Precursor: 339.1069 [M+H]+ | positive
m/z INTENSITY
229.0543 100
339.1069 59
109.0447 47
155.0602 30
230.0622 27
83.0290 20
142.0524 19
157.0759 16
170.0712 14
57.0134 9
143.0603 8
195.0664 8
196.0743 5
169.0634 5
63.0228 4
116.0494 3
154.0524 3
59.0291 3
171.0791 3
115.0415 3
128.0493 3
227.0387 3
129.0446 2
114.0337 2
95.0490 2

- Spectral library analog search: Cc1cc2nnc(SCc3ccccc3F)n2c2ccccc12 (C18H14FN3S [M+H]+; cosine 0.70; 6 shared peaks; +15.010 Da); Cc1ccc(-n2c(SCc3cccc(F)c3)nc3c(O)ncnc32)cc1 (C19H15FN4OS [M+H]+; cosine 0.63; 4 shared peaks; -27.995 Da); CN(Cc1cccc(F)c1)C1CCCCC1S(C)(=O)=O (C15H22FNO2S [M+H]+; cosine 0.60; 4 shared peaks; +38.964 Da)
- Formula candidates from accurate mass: C17H17ClF2N2O (-0.4 ppm), C14H20F2O5S (-1.0 ppm), C18H15FN4S (-1.5 ppm); 41 CHNOPSFCl formulas within 5 ppm
- Formula: C18H15FN4S
- Fragment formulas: 230.0622 C11H10N4S+; 229.0543 C11H9N4S+; 196.0743 C11H8N4+; 195.0664 C11H7N4+; 109.0447 C7H6F+
- The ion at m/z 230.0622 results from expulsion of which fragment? C7H6F
- Any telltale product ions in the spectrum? 109.0447 = fluorobenzyl
- Structure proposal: Cn1c(SCc2ccc(F)cc2)nnc1-c1c[nH]c2ccccc12
- Instrument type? Orbitrap ID-X, MSn scans merged into one pseudo-MS2
- Collision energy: stepped or merged NCE 20/40/45/60
